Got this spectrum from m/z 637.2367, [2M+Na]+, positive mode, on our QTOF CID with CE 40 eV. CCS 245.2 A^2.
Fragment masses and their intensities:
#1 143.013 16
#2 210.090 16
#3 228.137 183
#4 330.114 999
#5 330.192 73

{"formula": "C16H21NO3S", "smiles": "CC(CS(C)(=O)=O)N(C)C(=O)c1ccc2c(c1)CCC=C2"}
